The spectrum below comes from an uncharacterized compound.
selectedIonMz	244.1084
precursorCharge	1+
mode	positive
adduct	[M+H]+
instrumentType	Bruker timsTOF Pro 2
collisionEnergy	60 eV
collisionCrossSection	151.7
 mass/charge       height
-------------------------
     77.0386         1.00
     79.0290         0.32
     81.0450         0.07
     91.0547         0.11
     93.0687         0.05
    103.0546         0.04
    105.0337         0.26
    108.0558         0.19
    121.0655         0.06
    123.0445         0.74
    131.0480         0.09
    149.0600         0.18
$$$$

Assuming [M+H]+, what neutral mass results? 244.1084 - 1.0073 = 243.1011 Da.
Taking C13H13N3O2 from the 13 candidates at 10 ppm (+1.4 ppm error, RDBE 9).
Fragment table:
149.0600 C9H9O2+, loss of C4H5N3
131.0480 C9H7O+, loss of C4H7N3O
123.0445 C7H7O2+, loss of C6H7N3
108.0558 C5H6N3+, loss of C8H8O2
105.0337 C7H5O+, loss of C6H9N3O
91.0547 C7H7+, loss of C6H7N3O2; benzyl/tropylium
81.0450 C4H5N2+, loss of C9H9NO2
79.0290 C4H3N2+, loss of C9H11NO2
77.0386 C6H5+, loss of C7H9N3O2; phenyl
Q: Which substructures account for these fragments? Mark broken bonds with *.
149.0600 *Cc1ccc2c(c1)OCCO2
108.0558 *CNc1ncccn1
81.0450 *c1ncccn1
79.0290 *c1ncccn1
Spectrum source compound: c1cnc(NCc2ccc3c(c2)OCCO3)nc1, C13H13N3O2.
